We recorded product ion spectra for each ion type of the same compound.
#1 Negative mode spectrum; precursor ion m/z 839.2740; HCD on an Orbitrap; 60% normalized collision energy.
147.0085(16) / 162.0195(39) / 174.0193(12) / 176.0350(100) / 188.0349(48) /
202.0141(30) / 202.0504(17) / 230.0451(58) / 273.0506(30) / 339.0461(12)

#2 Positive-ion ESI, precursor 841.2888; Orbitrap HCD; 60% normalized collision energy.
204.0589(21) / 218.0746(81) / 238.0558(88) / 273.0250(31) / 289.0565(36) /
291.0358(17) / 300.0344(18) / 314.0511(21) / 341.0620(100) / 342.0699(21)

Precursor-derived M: 840.2813 from 839.2740 as [M-H]-, 840.2815 from 841.2888 as [M+H]+.
formula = C42H45ClN8O7S
fragments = from the [M-H]- precursor, 176.0350 C9H6NO3-; 162.0195 C8H4NO3-; 147.0085 C8H3O3-
smiles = Cc1sc2c(c1C)C(c1ccc(Cl)cc1)=NC(CC(=O)NCCCCCCCCNC(=O)COc1cccc3c1C(=O)N(C1CCC(=O)NC1=O)C3=O)c1nnc(C)n1-2
name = dBET6
